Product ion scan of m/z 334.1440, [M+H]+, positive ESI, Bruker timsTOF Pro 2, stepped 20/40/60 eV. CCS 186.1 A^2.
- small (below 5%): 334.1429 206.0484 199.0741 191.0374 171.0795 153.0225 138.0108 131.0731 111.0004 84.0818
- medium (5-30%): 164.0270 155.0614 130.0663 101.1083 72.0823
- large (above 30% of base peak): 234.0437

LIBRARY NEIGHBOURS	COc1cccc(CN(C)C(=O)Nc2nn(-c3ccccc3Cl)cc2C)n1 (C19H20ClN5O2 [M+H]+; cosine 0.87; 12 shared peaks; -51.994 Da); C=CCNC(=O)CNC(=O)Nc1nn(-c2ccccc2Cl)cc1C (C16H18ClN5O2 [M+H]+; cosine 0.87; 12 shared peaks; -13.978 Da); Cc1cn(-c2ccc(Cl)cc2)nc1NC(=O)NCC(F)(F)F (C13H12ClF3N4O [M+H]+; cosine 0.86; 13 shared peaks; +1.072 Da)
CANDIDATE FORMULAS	C16H20ClN5O (+3.3 ppm), C8H24ClN7O3S (+5.2 ppm), C14H24NO6P (+7.8 ppm), C13H26ClF2NO2S (+7.9 ppm); 55 CHNOPSFCl formulas within 10 ppm
FORMULA	C16H20ClN5O
FRAGMENTS	234.0437 C11H9ClN3O+; 191.0374 C10H8ClN2+; 111.0004 C6H4Cl+; 101.1083 C5H13N2+; 84.0818 C5H10N+; 72.0823 C4H10N+
SMILES	Cc1cn(-c2ccc(Cl)cc2)nc1NC(=O)N1CC(N(C)C)C1
